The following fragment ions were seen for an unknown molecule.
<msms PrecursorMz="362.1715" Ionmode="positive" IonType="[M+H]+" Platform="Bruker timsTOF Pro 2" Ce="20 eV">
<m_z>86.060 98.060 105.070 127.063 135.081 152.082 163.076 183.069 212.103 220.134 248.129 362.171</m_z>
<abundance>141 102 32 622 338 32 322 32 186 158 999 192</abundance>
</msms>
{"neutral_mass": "361.1638", "precursor_ion": "C18H24N3O5+", "fragments": "248.129 C14H18NO3+, 212.103 C9H14N3O3+, 163.076 C10H11O2+, 135.081 C9H11O+, 127.063 C6H9NO2+", "formula": "C18H23N3O5", "rdbe": "9", "groups": "amide; methoxy; benzene ring; morpholine", "name": "2-(2,6-dimethylphenoxy)-1-{3-[5-(methoxymethyl)-1,2,4-oxadiazol-3-yl]morpholin-4-yl}ethan-1-one", "smiles": "COCc1nc(C2COCCN2C(=O)COc2c(C)cccc2C)no1"}
